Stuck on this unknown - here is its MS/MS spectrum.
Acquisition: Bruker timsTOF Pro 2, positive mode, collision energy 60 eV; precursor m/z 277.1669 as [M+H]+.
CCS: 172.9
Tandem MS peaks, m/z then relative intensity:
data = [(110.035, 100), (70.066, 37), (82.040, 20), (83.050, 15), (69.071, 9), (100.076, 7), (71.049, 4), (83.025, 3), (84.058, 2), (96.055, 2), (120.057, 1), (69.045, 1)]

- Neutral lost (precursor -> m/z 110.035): C10H17NO
- Formula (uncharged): C14H20N4O2
- Note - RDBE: 7
- Structure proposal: CC(C1CC1)n1cc(NC(=O)NC2C3COCC32)cn1
